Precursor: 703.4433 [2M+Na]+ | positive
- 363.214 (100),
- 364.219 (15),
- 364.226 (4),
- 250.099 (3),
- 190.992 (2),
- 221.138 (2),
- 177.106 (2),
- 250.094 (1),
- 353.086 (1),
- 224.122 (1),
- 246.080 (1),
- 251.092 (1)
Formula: C20H28N4O
Fragments: 363.214 C20H28N4NaO+
Smiles: Cn1ccnc1CC(NC(=O)N1CC(C)(C)C1(C)C)c1ccccc1
Name: 2,2,3,3-tetramethyl-N-[2-(1-methyl-1H-imidazol-2-yl)-1-phenylethyl]azetidine-1-carboxamide
Instrument: Bruker timsTOF Pro 2
Collision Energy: stepped 20/40/60 eV
Ccs: 276.4
